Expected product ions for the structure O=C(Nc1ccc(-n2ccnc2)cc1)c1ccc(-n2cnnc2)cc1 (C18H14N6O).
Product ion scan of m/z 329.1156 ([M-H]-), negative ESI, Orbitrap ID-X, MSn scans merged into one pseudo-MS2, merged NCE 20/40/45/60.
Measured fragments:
-----
40.0065,3
41.0144,20
41.9983,3 CNO-
50.0034,3 C3N-
68.0250,18 C2H2N3-
105.0458,2
117.0458,100
133.0406,5
143.0250,6
157.0406,5 C9H5N2O-
184.0513,44 C10H6N3O-
329.1156,55 C18H13N6O-
-----
